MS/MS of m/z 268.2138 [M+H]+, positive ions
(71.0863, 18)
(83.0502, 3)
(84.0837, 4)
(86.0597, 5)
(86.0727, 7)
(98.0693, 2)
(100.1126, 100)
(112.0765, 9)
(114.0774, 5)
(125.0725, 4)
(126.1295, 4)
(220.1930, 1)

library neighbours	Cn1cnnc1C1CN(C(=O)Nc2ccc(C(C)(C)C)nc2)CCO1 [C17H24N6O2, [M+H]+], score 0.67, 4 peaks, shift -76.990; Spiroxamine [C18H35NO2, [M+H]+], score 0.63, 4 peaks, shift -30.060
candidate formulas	C10H26FN5O2 (-2.0 ppm), C13H25N5O (+2.3 ppm)
formula	C13H25N5O
precursor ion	C13H26N5O+
fragments	126.1295 C8H16N+; 114.0774 C3H8N5+; 112.0765 C6H10NO+; 100.1126 C6H14N+; 71.0863 C5H11+
groups	amide
smiles	n1[nH]nnc1CCN(CC(C)(C)C)C(=O)CC(C)C
name	N-(2,2-dimethylpropyl)-3-methyl-N-[2-(2H-1,2,3,4-tetrazol-5-yl)ethyl]butanamide
instrument	Bruker timsTOF Pro 2
collision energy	60 eV
ccs	164.9
